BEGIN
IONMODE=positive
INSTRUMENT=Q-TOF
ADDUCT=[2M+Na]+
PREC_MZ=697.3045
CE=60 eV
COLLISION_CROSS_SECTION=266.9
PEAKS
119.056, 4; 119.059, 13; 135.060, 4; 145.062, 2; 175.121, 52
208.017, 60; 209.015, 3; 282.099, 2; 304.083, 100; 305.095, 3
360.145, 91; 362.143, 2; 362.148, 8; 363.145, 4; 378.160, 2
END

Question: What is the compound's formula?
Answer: C15H23N5O2S
Question: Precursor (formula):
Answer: C30H46N10NaO4S2+
Question: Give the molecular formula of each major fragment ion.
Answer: 175.121 C9H16N2Na+, 119.059 C5H8N2Na+
Question: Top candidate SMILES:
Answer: Cc1cc(C)nc(NS(=O)(=O)c2c(C)nn(C(C)(C)C)c2C)n1
